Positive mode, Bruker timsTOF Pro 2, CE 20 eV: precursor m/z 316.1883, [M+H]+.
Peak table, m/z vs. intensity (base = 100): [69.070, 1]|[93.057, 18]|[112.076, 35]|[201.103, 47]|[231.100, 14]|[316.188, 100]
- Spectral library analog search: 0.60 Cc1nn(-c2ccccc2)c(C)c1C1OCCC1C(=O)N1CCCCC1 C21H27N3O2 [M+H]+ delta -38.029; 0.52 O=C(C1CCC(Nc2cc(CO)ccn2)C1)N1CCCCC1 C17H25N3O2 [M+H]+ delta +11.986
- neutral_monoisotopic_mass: 315.1808
- Candidate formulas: C15H21N7O (+0.8 ppm), C9H23F2N7O3 (-6.4 ppm), C19H25NO3 (-7.7 ppm), C15H26FN3OS (+9.4 ppm); 21 CHNOPSFCl formulas within 10 ppm
- Molecular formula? C15H21N7O
- Functional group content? urea; piperidine; piperazine; imidazole; pyrimidine
- Can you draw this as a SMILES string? O=C(N1CCCCC1)N1CCN(c2ncnc3nc[nH]c23)CC1
